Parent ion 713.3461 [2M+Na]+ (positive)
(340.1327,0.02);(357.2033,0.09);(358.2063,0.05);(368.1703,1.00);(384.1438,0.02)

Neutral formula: C17H23N5O3
Peak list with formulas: 368.1703 C17H23N5NaO3+
MS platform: Bruker timsTOF Pro 2
Collision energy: 20/40/60 eV combined
CCS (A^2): 251.6
